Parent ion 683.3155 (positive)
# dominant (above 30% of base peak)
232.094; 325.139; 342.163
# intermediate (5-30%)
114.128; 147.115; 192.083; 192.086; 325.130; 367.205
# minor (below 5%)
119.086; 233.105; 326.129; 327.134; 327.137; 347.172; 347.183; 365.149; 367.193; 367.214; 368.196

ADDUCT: [2M+H]+
FORMULA: C19H20FN3O2
SMILES: NC(=O)c1cccc(NC(=O)c2ccc(N3CCCC3)c(F)c2)c1C
INSTRUMENT: Bruker timsTOF Pro 2
COLLISION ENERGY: 40 eV
CCS: 267.0
